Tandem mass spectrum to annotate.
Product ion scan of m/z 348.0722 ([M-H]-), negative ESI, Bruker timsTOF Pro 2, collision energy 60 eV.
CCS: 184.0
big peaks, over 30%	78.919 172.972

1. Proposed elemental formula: C16H20BrN3O
2. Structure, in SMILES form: Cc1ccc(NC(=O)CC(C)n2nc(C)c(Br)c2C)cc1
